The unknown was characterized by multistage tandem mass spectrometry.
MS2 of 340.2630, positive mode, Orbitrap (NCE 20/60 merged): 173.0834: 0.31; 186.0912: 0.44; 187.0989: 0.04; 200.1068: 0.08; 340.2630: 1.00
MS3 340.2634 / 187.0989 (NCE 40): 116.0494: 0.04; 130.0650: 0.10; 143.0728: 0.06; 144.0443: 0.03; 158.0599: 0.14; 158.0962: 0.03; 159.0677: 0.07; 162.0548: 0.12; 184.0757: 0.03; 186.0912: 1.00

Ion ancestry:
C23H34NO+, minus C11H21 gives C12H13NO+
ADDUCT	[M+H]+
FORMULA	C23H33NO
SMILES	CCCCC=CCCCCCCCc1cc(=O)c2ccccc2n1C
NAME	Evocarpine
